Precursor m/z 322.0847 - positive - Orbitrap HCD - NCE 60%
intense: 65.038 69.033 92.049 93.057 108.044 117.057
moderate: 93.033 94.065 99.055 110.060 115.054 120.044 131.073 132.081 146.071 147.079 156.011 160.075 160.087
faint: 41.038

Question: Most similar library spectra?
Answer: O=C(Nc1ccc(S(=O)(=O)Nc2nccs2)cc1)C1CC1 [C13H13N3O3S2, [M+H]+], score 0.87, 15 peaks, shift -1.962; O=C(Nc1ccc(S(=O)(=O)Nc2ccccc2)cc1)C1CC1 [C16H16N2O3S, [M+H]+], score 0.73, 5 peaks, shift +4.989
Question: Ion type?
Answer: [M+H]+
Question: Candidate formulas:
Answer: C15H16NO5P (+2.5 ppm), C14H15N3O4S (-2.8 ppm), C8H20ClN3O6S (+4.0 ppm), C14H21ClFNS2 (-4.3 ppm); 34 CHNOPSFCl formulas within 5 ppm
Question: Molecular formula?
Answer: C14H15N3O4S
Question: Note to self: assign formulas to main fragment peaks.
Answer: 156.011 C6H6NO2S+; 117.057 C8H7N+; 93.057 C6H7N+; 92.049 C6H6N+; 69.033 C4H5O+
Question: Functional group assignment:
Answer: amide, sulfonamide, benzene ring
Question: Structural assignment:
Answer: c1(S(=O)(=O)Nc2cc(C)on2)ccc(NC(=O)C2CC2)cc1
